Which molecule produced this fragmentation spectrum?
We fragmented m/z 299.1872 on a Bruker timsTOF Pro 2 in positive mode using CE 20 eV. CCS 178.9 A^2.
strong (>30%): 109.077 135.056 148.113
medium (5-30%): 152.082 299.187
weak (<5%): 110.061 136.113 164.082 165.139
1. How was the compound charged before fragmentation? [M+H]+
2. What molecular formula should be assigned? C17H22N4O
3. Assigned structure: CCCNc1ccc(CNC(=O)Nc2ccncc2C)cc1
4. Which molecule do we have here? 1-(3-methylpyridin-4-yl)-3-{[4-(propylamino)phenyl]methyl}urea
